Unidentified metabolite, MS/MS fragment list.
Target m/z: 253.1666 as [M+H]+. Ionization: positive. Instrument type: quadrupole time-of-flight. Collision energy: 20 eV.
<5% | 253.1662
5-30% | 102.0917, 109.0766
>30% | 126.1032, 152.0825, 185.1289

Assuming [M+H]+, subtracting the adduct gives 253.1666 - 1.0073 = 252.1593 Da for the neutral.
10 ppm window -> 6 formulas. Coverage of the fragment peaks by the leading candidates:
C12H20N4O2 +2.8 ppm, 100%
C10H25N2O3P -3.8 ppm, 77%
C7H21ClN8 +6.2 ppm, 55%
Most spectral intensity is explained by C12H20N4O2; it sits at +2.8 ppm with RDBE 5.
Can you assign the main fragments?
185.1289 C9H17N2O2+, loss of C3H4N2
152.0825 C7H10N3O+, loss of C5H11NO
126.1032 C6H12N3+, loss of C6H9NO2
109.0766 C6H9N2+, loss of C6H12N2O2
102.0917 C5H12NO+, loss of C7H9N3O
Fragmentation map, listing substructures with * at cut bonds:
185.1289 *CC(C)NC(=O)NCC1CCOC1
152.0825 *C(=O)NC(C)Cn1cccn1
126.1032 *NC(C)Cn1cccn1
109.0766 *C(C)Cn1cccn1
Output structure CC(Cn1cccn1)NC(=O)NCC1CCOC1, formula C12H20N4O2.
